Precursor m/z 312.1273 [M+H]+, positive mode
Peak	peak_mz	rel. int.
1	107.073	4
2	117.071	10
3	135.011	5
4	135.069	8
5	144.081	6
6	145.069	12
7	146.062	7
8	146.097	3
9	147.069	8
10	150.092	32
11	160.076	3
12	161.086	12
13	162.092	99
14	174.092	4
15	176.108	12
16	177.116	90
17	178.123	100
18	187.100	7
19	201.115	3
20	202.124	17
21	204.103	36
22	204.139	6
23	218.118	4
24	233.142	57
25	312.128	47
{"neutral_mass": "311.1191", "formula": "C15H21NO4S", "precursor_ion": "C15H22NO4S+", "fragments": "233.142 C14H19NO2+; 204.103 C12H14NO2+; 202.124 C13H16NO+; 178.123 C11H16NO+; 177.116 C11H15NO+; 176.108 C11H14NO+; 162.092 C10H12NO+; 150.092 C9H12NO+", "rdbe": "6", "smiles": "Cc1ccc(OC)c2c1CCCN2C(=O)C(C)S(C)(=O)=O", "instrument": "Bruker timsTOF Pro 2", "collision_energy": "20/40/60 eV combined", "ccs": "163.5"}
